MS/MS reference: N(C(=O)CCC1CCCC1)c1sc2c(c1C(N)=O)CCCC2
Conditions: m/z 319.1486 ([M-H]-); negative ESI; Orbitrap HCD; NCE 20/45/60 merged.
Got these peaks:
m/z 41.998 intensidad 4 = CNO-
m/z 125.042 intensidad 7
m/z 150.001 intensidad 4 = C7H4NOS-
m/z 152.053 intensidad 43 = C8H10NS-
m/z 161.071 intensidad 12
m/z 178.032 intensidad 25 = C9H8NOS-
m/z 195.059 intensidad 12 = C9H11N2OS-
m/z 319.147 intensidad 100 = C17H23N2O2S-
